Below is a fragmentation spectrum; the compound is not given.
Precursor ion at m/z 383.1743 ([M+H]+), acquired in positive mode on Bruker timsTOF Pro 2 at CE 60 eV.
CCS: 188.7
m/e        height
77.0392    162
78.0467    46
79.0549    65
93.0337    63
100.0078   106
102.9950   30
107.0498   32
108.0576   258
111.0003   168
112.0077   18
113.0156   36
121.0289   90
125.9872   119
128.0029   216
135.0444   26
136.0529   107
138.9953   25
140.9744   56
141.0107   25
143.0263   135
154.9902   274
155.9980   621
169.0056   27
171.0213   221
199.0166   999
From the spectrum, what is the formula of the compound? C19H27ClN2O4
Output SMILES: COc1cc(C(=O)N2CCC(CN3CCOCC3)CC2)cc(Cl)c1OC
